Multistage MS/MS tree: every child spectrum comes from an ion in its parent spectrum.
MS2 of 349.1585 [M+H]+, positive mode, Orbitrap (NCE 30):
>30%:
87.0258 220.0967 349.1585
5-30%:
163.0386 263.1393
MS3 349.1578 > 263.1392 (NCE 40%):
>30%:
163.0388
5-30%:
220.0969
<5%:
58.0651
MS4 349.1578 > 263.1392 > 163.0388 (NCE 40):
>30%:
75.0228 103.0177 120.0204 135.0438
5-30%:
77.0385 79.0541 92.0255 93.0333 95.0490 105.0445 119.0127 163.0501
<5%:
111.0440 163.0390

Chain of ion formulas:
C18H25N2O3S+ -(C4H6S)-> C14H19N2O3+ -(C5H12N2)-> C9H7O3+
Give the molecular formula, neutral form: C18H24N2O3S. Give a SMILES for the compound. COC(=O)c1ccc(C(=O)N2CCCN(C3CCSC3)CC2)cc1.
